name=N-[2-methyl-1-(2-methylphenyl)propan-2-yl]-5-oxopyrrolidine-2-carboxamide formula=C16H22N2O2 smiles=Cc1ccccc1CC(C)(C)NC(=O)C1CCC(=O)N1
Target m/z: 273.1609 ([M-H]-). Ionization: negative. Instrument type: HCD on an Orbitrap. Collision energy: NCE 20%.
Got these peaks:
105.070	40
109.040	4
126.055	4
127.051	100
167.082	94
273.160	95
